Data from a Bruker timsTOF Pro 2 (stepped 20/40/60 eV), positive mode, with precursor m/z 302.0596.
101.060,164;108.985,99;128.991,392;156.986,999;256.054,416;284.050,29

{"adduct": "[M+H]+", "formula": "C13H13ClFNO4", "smiles": "COC1CC(NC(=O)c2cc(Cl)ccc2F)(C(=O)O)C1"}
